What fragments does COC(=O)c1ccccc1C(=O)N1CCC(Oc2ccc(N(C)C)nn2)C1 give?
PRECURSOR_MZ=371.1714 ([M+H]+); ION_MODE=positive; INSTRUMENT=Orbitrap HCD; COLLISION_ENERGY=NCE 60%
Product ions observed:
  77.038(3) <C6H5+>
  125.058(2) <C5H7N3O+>
  125.071(3)
  133.028(14) <C8H5O2+>
  135.044(11) <C8H7O2+>
  140.082(16) <C6H10N3O+>
  163.039(100) <C9H7O3+>
  182.060(3) <C12H8NO+>
  200.071(3) <C12H10NO2+>
